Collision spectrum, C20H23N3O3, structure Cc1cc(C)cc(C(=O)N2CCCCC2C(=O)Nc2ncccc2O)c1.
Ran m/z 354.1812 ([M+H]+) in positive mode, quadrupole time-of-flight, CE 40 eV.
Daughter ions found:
Strong [>30%] at m/z 133.0663 [C9H9O+].
Medium [5-30%] at m/z 105.0704 [C8H9+]; 244.1345 [C15H18NO2+].
Weak [<5%] at m/z 216.1389 [C14H18NO+].
